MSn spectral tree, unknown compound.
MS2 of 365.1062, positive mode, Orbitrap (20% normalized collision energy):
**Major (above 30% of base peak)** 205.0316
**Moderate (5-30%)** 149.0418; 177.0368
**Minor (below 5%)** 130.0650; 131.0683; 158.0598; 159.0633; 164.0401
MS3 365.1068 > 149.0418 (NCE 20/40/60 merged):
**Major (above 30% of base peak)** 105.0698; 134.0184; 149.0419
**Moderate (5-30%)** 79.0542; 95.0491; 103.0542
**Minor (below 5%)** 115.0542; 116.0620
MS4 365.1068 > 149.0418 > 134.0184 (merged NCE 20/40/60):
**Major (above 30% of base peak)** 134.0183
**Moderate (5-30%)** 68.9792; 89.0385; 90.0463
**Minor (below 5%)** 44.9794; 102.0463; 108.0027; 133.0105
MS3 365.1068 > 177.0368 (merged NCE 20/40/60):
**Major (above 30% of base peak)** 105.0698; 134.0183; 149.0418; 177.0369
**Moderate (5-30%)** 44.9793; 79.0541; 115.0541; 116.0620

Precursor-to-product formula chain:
C19H17N4O2S+ -(C10H8N4O2)-> C9H9S+ -(CH3)-> C8H6S+
C19H17N4O2S+ -(C9H8N4O)-> C10H9OS+
Which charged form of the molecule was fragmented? [M+H]+. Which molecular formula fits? C19H16N4O2S. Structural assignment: Cc1ccc(-n2nnnc2SCc2cc(=O)oc3cc(C)ccc23)cc1.
